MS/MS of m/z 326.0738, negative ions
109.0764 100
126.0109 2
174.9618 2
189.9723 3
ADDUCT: [M-H]-
FORMULA: C14H18ClN3O2S
FRAGMENTS: 109.0764 C6H9N2-
GROUPS: sulfonamide; benzene ring; pyrazole; aryl chloride
SMILES: Cc1nn(CCNS(=O)(=O)c2ccc(Cl)cc2)c(C)c1C
INSTRUMENT: Orbitrap ID-X
COLLISION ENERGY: NCE 60%
